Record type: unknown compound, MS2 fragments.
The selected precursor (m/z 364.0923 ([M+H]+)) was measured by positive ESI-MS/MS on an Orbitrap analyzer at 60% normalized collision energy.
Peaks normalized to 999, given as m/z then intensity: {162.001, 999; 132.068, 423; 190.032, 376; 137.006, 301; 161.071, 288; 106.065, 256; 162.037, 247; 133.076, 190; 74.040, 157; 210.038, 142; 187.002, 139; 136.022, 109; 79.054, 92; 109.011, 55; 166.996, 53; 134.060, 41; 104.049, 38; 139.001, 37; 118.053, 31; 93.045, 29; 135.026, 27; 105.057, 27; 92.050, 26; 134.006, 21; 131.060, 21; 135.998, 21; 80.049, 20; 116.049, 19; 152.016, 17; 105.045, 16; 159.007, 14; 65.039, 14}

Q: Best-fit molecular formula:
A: C17H15F2N3O2S
Q: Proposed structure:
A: O=C(NCCn1cc(-c2ccoc2)cn1)c1ccccc1SC(F)F
